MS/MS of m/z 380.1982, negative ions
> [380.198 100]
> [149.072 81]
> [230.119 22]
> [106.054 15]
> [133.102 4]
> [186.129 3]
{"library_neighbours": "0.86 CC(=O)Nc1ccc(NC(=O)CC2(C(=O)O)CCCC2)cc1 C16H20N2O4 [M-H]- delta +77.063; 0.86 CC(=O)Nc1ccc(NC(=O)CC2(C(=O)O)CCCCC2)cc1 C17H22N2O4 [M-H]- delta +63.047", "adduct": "[M-H]-", "formula": "C22H27N3O3", "groups": "amide; benzene ring", "smiles": "CC(=O)Nc1ccc(NC(=O)C(C)NC(=O)c2ccc(C(C)(C)C)cc2)cc1", "instrument": "Bruker timsTOF Pro 2", "collision_energy": "stepped 20/40/60 eV", "ccs": "212.9"}
